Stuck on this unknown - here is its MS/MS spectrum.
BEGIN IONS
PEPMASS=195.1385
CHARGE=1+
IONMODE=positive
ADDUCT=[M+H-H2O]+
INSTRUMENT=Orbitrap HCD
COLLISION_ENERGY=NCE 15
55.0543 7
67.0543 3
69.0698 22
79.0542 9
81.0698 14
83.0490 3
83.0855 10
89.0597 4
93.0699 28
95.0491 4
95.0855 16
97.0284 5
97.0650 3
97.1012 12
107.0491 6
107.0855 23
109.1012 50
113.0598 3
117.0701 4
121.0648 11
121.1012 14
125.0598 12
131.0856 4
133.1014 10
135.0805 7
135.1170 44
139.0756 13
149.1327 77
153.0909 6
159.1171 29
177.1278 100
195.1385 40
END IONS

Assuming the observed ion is [M+H-H2O]+, M is 195.1385 + 17.0033 = 212.1418 Da.
Which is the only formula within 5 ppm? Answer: C12H20O3 (+2.6 ppm, RDBE 3).
Breaking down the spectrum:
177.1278 C12H17O+, loss of water (H2O)
159.1171 C12H15+, loss of two waters (H4O2)
149.1327 C11H17+, loss of formic acid (or H2O + CO) (CH2O2)
135.1170 C10H15+, loss of C2H4O2
109.1012 C8H13+, loss of C4H6O2
107.0855 C8H11+, loss of C4H8O2
95.0855 C7H11+, loss of C5H8O2
93.0699 C7H9+, loss of C5H10O2
69.0698 C5H9+, loss of C7H10O2
What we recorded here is 5-(6-Methyl-6-hydroxyheptyl)furan-2(5H)-one, with formula C12H20O3 and SMILES CC(C)(O)CCCCCC1C=CC(=O)O1.
Assigned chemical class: Furanones
Which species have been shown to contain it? Streptomyces koyangensis, Streptomyces albidoflavus
